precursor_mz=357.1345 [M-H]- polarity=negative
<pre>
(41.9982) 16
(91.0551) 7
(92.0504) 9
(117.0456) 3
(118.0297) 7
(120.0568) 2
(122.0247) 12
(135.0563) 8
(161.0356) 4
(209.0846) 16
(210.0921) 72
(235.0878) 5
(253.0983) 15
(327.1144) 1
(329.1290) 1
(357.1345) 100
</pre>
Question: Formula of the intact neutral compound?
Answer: C21H18N4O2
Question: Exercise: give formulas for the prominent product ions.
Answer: 210.0921 C14H12NO-, 209.0846 C14H11NO-, 41.9982 CNO-
Question: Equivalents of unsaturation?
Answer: 15
Question: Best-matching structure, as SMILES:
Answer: C(=O)(Nc1ccc(C(=O)NN=Cc2cccnc2)cc1)c1cccc(C)c1
Question: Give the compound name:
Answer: 3-methyl-N-(4-{[2-(3-pyridinylmethylene)hydrazino]carbonyl}phenyl)benzamide
Question: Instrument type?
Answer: Orbitrap ID-X
Question: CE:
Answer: stepped or merged NCE 20/45/60
